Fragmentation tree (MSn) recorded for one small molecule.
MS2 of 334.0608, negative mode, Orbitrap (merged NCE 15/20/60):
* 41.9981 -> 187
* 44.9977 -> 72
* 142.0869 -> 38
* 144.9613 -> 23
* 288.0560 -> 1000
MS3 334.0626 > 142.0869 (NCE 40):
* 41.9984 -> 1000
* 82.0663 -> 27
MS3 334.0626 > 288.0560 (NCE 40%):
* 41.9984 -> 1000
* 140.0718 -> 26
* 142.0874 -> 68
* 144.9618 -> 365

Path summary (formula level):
C14H18Cl2NO4- -(C7H6Cl2O2)-> C7H12NO2-
C14H18Cl2NO4- -(CH2O2)-> C13H16Cl2NO2-
adduct: [M+HCOO]-
formula: C13H17Cl2NO2
smiles: CC(C)CC(CO)NC(=O)c1cc(Cl)cc(Cl)c1
